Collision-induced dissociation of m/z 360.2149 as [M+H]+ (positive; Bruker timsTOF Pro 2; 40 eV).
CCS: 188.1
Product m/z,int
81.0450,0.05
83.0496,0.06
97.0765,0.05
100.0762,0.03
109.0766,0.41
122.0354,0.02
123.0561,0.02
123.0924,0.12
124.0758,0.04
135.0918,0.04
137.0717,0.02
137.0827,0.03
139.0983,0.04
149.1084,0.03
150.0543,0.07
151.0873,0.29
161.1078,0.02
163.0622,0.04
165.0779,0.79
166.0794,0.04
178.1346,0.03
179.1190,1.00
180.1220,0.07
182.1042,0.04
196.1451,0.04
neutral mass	359.2070
fragments	179.1190 C10H15N2O+, 165.0779 C7H9N4O+, 151.0873 C8H11N2O+, 123.0924 C7H11N2+, 109.0766 C6H9N2+
formula	C17H25N7O2
groups	aniline nitrogen; urea; pyrazole; pyrimidine
smiles	CCn1cc(C2OCCCC2NC(=O)Nc2cnc(N(C)C)nc2)cn1
